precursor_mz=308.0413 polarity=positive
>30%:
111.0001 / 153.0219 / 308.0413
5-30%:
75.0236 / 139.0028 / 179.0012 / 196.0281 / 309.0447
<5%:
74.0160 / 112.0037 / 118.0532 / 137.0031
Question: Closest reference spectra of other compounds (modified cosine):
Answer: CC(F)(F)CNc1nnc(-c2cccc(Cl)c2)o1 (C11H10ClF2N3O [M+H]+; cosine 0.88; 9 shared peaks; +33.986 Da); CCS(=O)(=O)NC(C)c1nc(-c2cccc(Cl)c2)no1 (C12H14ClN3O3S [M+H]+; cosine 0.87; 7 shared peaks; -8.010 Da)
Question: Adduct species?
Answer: [M+H]+
Question: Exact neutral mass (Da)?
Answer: 307.0335
Question: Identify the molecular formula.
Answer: C11H9ClF3N3O2
Question: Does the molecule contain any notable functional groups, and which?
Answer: alcohol, benzene ring, trifluoromethyl, aryl chloride
Question: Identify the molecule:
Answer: (2R)-3-{[5-(3-chlorophenyl)-1,3,4-oxadiazol-2-yl]amino}-1,1,1-trifluoropropan-2-ol
Question: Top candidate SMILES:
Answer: c1ccc(Cl)cc1-c1nnc(NCC(O)C(F)(F)F)o1
Question: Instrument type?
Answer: Bruker timsTOF Pro 2
Question: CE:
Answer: stepped 20/40/60 eV
Question: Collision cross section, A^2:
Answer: 165.8
